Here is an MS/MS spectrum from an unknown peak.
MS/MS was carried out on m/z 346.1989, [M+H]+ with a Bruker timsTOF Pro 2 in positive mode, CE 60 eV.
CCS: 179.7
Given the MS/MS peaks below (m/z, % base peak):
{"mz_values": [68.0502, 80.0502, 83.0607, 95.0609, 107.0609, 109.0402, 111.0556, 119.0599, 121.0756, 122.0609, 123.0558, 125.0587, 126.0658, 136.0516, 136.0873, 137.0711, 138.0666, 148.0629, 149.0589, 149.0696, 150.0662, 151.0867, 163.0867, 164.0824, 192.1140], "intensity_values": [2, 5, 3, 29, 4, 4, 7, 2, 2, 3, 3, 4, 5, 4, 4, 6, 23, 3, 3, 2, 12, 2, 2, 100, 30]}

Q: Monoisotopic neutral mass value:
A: 345.1913
Q: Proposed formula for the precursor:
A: C16H24N7O2+
Q: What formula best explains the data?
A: C16H23N7O2
Q: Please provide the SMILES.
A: c1(N2CCCC(NC(=O)NCc3c[nH]nc3C)C2)nccn(C)c1=O
